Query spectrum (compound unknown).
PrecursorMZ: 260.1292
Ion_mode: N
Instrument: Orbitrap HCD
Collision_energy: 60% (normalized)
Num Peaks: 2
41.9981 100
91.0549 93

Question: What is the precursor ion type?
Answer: [M-H]-
Question: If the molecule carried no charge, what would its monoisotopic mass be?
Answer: 261.1365
Question: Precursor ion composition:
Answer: C15H18NO3-
Question: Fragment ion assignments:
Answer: 91.0549 C7H7-, 41.9981 CNO-
Question: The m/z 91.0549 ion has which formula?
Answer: C7H7-
Question: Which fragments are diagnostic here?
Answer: 41.9981 = cyanate
Question: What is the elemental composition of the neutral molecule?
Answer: C15H19NO3
Question: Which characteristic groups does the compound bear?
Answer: carboxylic acid, amide, benzene ring
Question: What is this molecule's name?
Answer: 1-(2-methylbenzamido)cyclohexane-1-carboxylic acid
Question: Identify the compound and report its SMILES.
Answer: Cc1ccccc1C(=O)NC1(C(=O)O)CCCCC1
